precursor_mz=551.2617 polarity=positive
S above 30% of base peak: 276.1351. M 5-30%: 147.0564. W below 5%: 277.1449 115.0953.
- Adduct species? [2M+H]+
- Formula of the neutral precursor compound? C14H17N3O3
- Which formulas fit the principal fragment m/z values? 276.1351 C14H18N3O3+; 147.0564 C8H7N2O+
- Inferred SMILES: O=C(NCc1ccc2[nH]c(=O)[nH]c2c1)C1CCCOC1
- Which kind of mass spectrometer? Bruker timsTOF Pro 2
- Energy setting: 20 eV
- CCS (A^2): 278.4
